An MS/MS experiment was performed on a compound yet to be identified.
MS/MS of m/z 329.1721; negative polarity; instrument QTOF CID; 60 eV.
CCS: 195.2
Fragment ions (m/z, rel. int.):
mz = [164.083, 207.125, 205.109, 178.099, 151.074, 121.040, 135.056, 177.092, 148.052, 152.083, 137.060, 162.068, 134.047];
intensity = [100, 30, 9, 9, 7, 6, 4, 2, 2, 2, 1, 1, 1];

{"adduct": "[M-H]-", "formula": "C16H22N6O2", "smiles": "Cc1cnn(CC(=O)N2CCC(c3cc(O)nc(N(C)C)n3)C2)c1"}
